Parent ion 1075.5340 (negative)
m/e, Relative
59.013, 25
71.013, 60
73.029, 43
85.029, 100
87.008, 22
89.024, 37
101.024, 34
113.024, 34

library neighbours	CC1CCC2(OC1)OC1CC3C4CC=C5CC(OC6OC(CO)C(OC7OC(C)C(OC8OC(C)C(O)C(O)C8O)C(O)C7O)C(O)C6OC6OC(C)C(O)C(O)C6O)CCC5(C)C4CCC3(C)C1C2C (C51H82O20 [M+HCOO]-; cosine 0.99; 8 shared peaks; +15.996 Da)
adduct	[M+HCOO]-
formula	C51H82O21
precursor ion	C52H83O23-
diagnostic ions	113.024 = hexuronic-acid or hexose ring fragment; 59.013 = acetate or sugar cross-ring ion
np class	Terpenoids > Steroids
smiles	CC1CCC2(OC1)OC1CC3C4CC=C5CC(OC6OC(CO)C(OC7OC(C)C(OC8OC(C)C(O)C(O)C8O)C(O)C7O)C(O)C6OC6OC(C)C(O)C(O)C6O)CCC5(C)C4CCC3(C)C1(O)C2C
name	Chonglou Saponin VII
instrument	Orbitrap ID-X
collision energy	NCE 60%
